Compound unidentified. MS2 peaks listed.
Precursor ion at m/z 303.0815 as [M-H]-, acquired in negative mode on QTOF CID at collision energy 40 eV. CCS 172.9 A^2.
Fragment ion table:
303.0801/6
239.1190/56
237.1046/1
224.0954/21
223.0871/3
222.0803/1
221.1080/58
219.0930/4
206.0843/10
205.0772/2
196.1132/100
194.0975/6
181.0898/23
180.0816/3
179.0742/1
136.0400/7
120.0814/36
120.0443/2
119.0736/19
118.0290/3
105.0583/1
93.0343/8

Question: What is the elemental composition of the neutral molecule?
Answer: C15H16N2O3S
Question: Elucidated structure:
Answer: CCc1cccc(NS(=O)(=O)c2ccc(C(N)=O)cc2)c1
